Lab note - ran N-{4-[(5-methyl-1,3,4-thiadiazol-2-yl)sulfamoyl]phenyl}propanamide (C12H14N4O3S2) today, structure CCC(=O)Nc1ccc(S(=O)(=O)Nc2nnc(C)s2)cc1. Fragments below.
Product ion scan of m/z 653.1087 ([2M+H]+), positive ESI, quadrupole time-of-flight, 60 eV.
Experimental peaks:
108.0445 393
116.0282 70 C3H6N3S+
148.0760 999 C9H10NO+
156.0119 466 C6H6NO2S+
164.0706 57
176.0815 71
327.0580 79 C12H15N4O3S2+
Ion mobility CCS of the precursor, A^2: 243.2
